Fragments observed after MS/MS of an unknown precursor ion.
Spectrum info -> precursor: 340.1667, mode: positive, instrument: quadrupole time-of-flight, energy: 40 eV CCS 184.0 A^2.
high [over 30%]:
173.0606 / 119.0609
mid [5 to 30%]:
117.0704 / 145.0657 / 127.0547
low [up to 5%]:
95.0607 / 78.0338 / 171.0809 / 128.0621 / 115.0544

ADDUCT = [M+H]+
FORMULA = C19H21N3O3
SMILES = CCc1c(C(=O)N2CC(OC)CC2c2ncc[nH]2)oc2ccccc12
